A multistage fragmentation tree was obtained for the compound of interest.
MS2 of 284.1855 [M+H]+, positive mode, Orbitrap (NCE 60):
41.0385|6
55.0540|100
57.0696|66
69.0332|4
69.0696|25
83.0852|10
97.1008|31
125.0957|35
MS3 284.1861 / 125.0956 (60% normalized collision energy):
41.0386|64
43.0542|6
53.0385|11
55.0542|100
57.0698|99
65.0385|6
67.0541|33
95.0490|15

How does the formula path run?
C15H26NO4+, minus C7H13NO3 gives C8H13O+
{"formula": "C15H25NO4", "smiles": "O1CCC(NC(=O)C2C(C)(C)C2(C)C)(C(=O)OC)CC1"}
